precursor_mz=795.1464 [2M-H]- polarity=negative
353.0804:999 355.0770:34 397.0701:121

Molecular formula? C17H19FN2O4S2. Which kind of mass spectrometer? Bruker timsTOF Pro 2. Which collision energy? 40 eV. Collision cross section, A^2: 257.0.
